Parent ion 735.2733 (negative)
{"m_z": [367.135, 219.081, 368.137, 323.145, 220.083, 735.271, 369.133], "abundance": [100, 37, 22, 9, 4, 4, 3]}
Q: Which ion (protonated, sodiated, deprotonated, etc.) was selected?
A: [2M-H]-
Q: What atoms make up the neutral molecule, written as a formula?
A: C17H24N2O5S
Q: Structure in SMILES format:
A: O1CCN(C2(CNS(=O)(=O)c3cc(C(=O)O)cc(C)c3C)CC2)CC1
Q: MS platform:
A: Bruker timsTOF Pro 2
Q: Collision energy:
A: 20/40/60 eV combined
Q: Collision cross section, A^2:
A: 260.5
